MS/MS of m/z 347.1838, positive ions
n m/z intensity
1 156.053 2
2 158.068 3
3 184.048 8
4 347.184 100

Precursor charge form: [M+Na]+. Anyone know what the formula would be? C19H24N4O. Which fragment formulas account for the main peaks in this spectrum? 184.048 C8H7N3NaO+. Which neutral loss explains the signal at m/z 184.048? C11H17N. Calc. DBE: 10. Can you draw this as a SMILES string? CCC(Nc1ccc(C)cc1C)C(=O)NN=Cc1cccc(C)n1. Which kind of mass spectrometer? Orbitrap ID-X. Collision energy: NCE 20%.
